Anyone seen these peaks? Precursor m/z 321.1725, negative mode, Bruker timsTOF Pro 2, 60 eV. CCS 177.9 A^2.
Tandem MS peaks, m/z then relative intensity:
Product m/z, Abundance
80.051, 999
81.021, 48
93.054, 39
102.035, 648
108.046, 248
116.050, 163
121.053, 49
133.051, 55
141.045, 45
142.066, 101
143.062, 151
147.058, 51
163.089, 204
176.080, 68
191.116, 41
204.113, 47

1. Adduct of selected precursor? [M-H]-
2. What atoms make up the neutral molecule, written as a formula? C19H22N4O
3. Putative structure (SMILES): Cc1c[nH]cc1C(=O)N1CCCN(Cc2ccc(C#N)cc2)CC1
4. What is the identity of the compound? 4-{[4-(4-methyl-1H-pyrrole-3-carbonyl)-1,4-diazepan-1-yl]methyl}benzonitrile
